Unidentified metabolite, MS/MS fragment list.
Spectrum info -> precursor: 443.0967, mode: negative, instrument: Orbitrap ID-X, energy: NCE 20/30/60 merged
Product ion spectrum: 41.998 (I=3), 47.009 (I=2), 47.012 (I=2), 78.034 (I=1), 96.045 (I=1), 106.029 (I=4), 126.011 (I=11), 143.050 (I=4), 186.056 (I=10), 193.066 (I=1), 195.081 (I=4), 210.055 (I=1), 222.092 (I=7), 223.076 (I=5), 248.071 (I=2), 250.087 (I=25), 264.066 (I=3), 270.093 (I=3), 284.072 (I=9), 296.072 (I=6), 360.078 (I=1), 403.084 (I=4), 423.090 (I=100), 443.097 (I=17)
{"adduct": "[M-H]-", "formula": "C23H19ClF2N2O3", "groups": "amide, benzene ring, piperidine, furan, aryl chloride", "smiles": "O=C(Nc1ccc(Cl)cc1)C1CN(C(=O)c2cccc(-c3ccco3)c2)CC(F)(F)C1"}
